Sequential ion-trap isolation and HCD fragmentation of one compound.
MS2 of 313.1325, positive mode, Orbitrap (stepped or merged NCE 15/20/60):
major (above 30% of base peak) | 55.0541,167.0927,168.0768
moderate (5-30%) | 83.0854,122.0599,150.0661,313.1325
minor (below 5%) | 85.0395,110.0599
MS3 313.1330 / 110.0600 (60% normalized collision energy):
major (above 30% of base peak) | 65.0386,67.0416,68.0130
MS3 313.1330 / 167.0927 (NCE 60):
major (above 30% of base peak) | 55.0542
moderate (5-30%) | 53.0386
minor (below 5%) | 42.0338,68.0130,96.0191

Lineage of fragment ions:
C13H21N4O3S+, minus C6H10O2S gives C7H11N4O+
{"adduct": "[M+H]+", "formula": "C13H20N4O3S", "smiles": "O=C(NS(=O)(=O)C1CCCCC1)c1cn(CC2CC2)nn1"}
